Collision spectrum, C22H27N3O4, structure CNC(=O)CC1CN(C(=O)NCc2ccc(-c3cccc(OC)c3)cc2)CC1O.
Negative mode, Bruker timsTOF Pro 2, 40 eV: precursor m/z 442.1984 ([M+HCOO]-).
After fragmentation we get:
intense at m/z 139.0877 / 157.0982.
moderate at m/z 155.0828.
faint at m/z 112.0395 / 127.0874.
Collision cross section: 224.2
